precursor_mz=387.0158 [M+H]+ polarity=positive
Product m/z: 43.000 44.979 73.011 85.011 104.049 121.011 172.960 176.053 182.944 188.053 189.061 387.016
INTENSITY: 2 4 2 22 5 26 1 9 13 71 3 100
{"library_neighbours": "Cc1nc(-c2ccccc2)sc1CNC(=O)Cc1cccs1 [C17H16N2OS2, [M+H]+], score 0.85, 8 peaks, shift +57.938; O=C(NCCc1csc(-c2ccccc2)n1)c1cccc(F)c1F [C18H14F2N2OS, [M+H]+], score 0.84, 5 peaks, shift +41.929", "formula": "C18H15BrN2OS", "rdbe": "12", "smiles": "Cc1nc(-c2ccccc2)sc1CNC(=O)c1cccc(Br)c1", "instrument": "Orbitrap ID-X", "collision_energy": "merged NCE 20/45/60"}
